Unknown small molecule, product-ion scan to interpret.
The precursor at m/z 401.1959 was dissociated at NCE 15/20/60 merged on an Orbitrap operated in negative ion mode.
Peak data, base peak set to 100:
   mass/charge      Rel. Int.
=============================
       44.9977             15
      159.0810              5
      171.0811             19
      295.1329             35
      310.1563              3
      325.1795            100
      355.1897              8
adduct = [M+HCOO]-
neutral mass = 356.1988
precursor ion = C23H29O6-
fragments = 355.1897 C22H27O4-, 325.1795 C21H25O3-, 295.1329 C19H19O3-, 171.0811 C12H11O-, 159.0810 C11H11O-
neutral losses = CH2O2 (formic acid from the adduct) to 355.1897
formula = C22H28O4
rdbe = 9
groups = ketone, alcohol, steroid-type tetracycle
smiles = CC1CC2C3CCC4=CC(=O)C=CC4(C)C3=CCC2(C)C1(O)C(=O)CO
name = vamorolone
